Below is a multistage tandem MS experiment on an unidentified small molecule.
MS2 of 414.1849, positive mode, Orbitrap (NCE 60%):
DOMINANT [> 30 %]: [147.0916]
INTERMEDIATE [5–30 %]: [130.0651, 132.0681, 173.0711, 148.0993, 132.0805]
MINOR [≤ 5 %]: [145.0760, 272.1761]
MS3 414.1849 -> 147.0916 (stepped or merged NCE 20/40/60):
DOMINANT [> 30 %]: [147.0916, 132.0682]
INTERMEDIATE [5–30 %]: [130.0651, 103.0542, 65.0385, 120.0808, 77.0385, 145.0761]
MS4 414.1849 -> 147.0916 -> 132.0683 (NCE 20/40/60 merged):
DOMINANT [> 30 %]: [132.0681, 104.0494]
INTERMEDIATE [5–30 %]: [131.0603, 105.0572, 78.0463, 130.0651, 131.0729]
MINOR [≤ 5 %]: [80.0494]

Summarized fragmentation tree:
C22H28N3O3S+ -(C13H17NO3S)-> C9H11N2+ -(CH3)-> C8H8N2+
adduct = [M+H]+
formula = C22H27N3O3S
smiles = O=C(Nc1ccc2c(c1)CCCN2S(=O)(=O)c1ccccc1)NC1CCCCC1
